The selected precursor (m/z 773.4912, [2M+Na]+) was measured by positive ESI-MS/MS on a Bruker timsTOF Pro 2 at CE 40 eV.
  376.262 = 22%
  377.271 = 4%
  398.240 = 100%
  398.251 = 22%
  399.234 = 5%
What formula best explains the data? C21H33N3O3. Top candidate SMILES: COc1ccccc1CCNC(=O)CN1CCOC2CC(N(C)C)CCC21. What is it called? 2-[7-(dimethylamino)-octahydro-2H-1,4-benzoxazin-4-yl]-N-[2-(2-methoxyphenyl)ethyl]acetamide.
